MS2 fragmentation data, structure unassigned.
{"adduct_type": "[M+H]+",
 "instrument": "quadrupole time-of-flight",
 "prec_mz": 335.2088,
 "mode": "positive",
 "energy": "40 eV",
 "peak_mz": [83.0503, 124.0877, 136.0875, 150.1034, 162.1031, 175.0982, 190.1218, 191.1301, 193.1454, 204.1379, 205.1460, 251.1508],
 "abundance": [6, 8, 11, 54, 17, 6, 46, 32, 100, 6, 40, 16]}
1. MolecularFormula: C17H26N4O3
2. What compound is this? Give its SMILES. [nH]1nc(C2CC2)cc1N1CCN(C(=O)COCC2CCOC2)CC1
